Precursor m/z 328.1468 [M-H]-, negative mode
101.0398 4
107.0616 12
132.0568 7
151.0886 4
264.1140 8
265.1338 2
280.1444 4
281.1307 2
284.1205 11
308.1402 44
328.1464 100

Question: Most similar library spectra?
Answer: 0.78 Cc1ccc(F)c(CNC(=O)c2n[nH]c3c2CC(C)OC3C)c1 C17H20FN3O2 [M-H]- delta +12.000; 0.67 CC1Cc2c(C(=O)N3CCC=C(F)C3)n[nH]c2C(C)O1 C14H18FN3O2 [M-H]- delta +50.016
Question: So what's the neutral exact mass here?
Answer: 329.1540
Question: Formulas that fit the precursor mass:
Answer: C9H22F2N7O2P (0.0 ppm), C18H20FN3O2 (+0.4 ppm), C15H21F2N3O3 (-3.1 ppm), C10H27N5O3S2 (-4.4 ppm), C17H25ClFNO2 (-5.2 ppm); 40 CHNOPSFCl formulas within 10 ppm
Question: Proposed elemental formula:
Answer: C18H20FN3O2
Question: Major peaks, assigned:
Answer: 308.1402 C18H18N3O2-, 284.1205 C16H15FN3O-, 107.0616 C6H7N2-
Question: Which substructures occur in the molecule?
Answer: amide, benzene ring, pyrazole, aryl fluoride
Question: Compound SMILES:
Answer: CC1Cc2c(C(=O)N3CCc4cccc(F)c4C3)n[nH]c2C(C)O1
Question: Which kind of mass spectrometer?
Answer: Bruker timsTOF Pro 2
Question: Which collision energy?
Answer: 20/40/60 eV combined
Question: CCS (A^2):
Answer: 198.2
